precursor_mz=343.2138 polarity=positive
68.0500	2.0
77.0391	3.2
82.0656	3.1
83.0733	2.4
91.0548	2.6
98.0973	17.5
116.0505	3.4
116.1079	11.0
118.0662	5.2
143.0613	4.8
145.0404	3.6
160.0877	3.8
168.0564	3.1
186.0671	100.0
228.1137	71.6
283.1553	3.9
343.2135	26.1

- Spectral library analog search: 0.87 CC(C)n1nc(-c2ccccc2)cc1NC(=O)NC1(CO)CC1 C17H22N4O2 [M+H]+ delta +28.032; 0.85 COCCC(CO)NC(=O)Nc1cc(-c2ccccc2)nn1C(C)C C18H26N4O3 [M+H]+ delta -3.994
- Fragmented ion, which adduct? [M+H]+
- Formula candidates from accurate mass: C9H27FN10OS (-2.6 ppm), C18H31ClN2O2 (-2.6 ppm), C19H26N4O2 (+2.8 ppm), C9H24F2N10O2 (+3.9 ppm), C16H30ClF3N2 (+4.6 ppm); 33 CHNOPSFCl formulas within 10 ppm
- Determine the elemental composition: C19H26N4O2
- Exercise: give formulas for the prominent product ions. 283.1553 C16H19N4O+; 228.1137 C13H14N3O+; 186.0671 C10H8N3O+; 160.0877 C9H10N3+; 143.0613 C9H7N2+; 116.1079 C6H14NO+; 98.0973 C6H12N+; 77.0391 C6H5+
- Do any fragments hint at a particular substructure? 77.0391 = phenyl
- Structural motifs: alcohol, urea, benzene ring, pyrazole
- In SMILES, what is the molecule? CC(C)n1nc(-c2ccccc2)cc1NC(=O)N(C)CC(O)C1CC1
- Instrument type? Bruker timsTOF Pro 2
- Which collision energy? stepped 20/40/60 eV
- Collision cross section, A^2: 190.8
